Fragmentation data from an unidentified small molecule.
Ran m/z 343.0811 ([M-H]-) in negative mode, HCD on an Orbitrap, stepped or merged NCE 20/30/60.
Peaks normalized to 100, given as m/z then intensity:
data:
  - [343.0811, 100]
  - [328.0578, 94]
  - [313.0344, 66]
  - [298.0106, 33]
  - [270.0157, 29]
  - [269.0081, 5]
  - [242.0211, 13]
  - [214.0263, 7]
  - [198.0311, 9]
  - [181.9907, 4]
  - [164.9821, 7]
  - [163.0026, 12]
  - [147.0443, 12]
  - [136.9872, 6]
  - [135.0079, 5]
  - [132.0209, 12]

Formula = C18H16O7
Smiles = c1c(-c2cc(=O)c3c(O)c(OC)c(O)cc3o2)ccc(OC)c1OC
Name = Eupatilin
Reported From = Chrysanthemum indicum, Artemisia argyi, Centaurea cuneifolia, Artemisia ludoviciana, among others
